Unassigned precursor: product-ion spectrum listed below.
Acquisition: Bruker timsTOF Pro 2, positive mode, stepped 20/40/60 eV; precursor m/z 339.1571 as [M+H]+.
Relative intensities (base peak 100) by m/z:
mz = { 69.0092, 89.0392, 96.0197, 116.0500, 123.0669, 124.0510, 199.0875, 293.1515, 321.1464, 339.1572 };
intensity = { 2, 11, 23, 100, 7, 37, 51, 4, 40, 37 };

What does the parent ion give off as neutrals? H2O (water) to 321.1464. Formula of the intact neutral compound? C17H18N6O2. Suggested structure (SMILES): C1CN(Cc2ccc(C#N)cc2)C(=O)C1NC(=O)c1cnn(CC)n1.
